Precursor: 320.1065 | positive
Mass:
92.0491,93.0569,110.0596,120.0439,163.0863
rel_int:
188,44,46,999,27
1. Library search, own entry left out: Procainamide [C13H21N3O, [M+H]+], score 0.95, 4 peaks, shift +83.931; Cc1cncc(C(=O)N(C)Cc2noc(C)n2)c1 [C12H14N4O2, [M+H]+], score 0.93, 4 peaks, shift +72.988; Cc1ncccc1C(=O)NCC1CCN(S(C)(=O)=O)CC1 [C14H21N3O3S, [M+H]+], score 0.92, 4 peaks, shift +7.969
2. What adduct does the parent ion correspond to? [M+H]+
3. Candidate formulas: C15H17N3O3S (+0.5 ppm), C10H18ClN7OS (+3.2 ppm), C9H18N7O2PS (+3.7 ppm), C10H12F3N7O2 (-3.9 ppm); 31 CHNOPSFCl formulas within 5 ppm
4. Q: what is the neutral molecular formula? C15H17N3O3S
5. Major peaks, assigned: 120.0439 C7H6NO+; 93.0569 C6H7N+; 92.0491 C6H6N+
6. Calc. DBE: 9
7. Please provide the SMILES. Cc1ccc(C(=O)NCCNS(=O)(=O)c2ccccc2)cn1
8. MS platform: Orbitrap ID-X
9. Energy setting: NCE 45%
